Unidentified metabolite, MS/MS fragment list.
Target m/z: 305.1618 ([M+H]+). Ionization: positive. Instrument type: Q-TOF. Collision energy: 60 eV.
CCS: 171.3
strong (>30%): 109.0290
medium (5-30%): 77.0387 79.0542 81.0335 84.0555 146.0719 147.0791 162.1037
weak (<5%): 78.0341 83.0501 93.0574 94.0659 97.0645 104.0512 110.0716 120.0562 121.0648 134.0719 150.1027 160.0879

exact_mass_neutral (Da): 304.1535. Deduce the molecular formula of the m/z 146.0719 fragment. C8H8N3+. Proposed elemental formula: C15H20N4O3. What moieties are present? amide; alcohol; furan. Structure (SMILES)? Cc1cc(C(=O)NCC2CC(c3nncn3C)CC2O)co1.
